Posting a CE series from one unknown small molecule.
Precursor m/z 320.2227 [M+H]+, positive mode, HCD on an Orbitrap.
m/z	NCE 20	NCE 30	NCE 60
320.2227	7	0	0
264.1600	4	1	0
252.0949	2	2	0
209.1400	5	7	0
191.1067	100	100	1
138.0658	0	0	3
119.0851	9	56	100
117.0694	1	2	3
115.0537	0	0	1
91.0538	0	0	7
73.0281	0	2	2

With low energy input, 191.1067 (C12H15O2+) is the prominent product ion; with high energy input, 119.0851 (C9H11+) is.
1. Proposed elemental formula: C19H29NO3
2. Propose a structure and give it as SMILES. O1CCOC1c1cc(C)c(CNC2CCOC(C)(C)C2)cc1C
